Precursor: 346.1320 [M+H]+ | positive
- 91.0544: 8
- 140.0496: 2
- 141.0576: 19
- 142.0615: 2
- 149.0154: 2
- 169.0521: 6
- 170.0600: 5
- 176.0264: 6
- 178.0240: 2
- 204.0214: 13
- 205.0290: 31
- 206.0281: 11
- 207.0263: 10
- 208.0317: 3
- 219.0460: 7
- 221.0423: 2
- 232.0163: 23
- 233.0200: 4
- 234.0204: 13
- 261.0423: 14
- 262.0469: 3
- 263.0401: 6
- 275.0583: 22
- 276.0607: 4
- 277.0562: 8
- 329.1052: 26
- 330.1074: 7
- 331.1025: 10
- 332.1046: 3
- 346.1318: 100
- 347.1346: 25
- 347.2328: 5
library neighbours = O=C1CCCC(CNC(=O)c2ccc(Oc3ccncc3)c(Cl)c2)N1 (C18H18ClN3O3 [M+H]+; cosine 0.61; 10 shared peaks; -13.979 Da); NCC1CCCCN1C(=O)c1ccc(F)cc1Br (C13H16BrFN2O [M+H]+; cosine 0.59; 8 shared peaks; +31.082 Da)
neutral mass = 345.1244
candidate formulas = C18H20ClN3O2 (+0.9 ppm), C10H17FN9O2P (+5.9 ppm), C10H25Cl2N7S (-6.4 ppm); 64 CHNOPSFCl formulas within 10 ppm
formula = C18H20ClN3O2
precursor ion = C18H21ClN3O2+
fragments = 329.1052 C18H18ClN2O2+; 275.0583 C14H12ClN2O2+; 261.0423 C13H10ClN2O2+; 232.0163 C12H7ClNO2+; 204.0214 C11H7ClNO+; 176.0264 C10H7ClN+; 169.0521 C8H10ClN2+; 141.0576 C10H7N+
groups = amide; secondary amine; benzene ring; pyridine; piperazine; aryl chloride
smiles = CC1(C)CN(C(=O)c2ccc(Oc3ccncc3)c(Cl)c2)CCN1
instrument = Bruker timsTOF Pro 2
collision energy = 20/40/60 eV combined
ccs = 190.0
